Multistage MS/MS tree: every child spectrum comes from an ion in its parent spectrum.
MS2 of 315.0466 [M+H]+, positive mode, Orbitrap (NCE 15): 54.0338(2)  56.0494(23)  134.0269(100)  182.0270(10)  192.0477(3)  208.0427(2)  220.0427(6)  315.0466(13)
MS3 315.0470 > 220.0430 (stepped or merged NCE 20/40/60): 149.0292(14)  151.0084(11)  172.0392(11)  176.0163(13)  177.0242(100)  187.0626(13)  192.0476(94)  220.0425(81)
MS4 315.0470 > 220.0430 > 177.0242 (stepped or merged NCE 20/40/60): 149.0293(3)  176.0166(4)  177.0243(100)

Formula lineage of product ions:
C12H15N2O4S2+ -(CH5NO2S)-> C11H10NO2S+ -(C2H3O)-> C9H7NOS+
1. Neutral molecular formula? C12H14N2O4S2
2. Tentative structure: COc1cccc2sc(OC3CN(S(C)(=O)=O)C3)nc12
